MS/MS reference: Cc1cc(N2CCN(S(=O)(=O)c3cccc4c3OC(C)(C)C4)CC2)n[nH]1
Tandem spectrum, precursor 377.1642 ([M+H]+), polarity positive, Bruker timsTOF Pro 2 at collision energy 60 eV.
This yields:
82.053 3
83.062 3
95.062 3
97.065 8
98.073 10
110.073 35
122.072 4
123.079 3
124.088 100
151.099 44
165.115 2
167.130 2
